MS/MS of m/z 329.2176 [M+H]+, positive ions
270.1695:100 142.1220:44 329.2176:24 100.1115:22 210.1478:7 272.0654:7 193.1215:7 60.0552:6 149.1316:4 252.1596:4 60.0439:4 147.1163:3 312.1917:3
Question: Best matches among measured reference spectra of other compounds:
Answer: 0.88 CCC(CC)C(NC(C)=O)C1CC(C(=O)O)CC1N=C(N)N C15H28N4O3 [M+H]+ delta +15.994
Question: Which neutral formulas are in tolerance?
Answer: C9H29N8O3P (+0.9 ppm), C15H28N4O4 (-2.2 ppm), C14H31F2N2O2P (+3.7 ppm); 7 CHNOPSFCl formulas within 5 ppm
Question: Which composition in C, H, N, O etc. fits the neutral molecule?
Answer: C15H28N4O4
Question: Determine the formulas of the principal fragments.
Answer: 270.1695 C14H24NO4+; 142.1220 C8H16NO+; 100.1115 C6H14N+
Question: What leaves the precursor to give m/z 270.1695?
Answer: CH5N3
Question: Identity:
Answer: Peramivir
Question: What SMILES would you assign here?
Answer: CCC(CC)C(NC(C)=O)C1C(N=C(N)N)CC(C(=O)O)C1O
Question: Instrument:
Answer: Orbitrap ID-X
Question: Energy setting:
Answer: 30% (normalized)
